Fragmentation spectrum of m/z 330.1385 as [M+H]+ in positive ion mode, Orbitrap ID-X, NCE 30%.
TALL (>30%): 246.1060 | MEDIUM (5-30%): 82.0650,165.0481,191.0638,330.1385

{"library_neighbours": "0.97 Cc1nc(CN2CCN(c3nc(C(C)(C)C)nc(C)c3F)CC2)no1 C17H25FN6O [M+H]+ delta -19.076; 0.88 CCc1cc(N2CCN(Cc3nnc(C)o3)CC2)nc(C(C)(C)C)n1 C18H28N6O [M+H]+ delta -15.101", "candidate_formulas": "C16H19N5OS (+0.6 ppm), C15H21ClFN3O2 (+1.8 ppm), C10H22Cl2FN7 (+4.4 ppm); 23 CHNOPSFCl formulas within 5 ppm", "formula": "C16H19N5OS", "precursor_ion": "C16H20N5OS+", "fragments": "246.1060 C13H16N3S+; 191.0638 C10H11N2S+; 165.0481 C8H9N2S+; 82.0650 C5H8N+", "smiles": "Cc1nnc(CN2CCN(c3nc4c(C)cccc4s3)CC2)o1"}
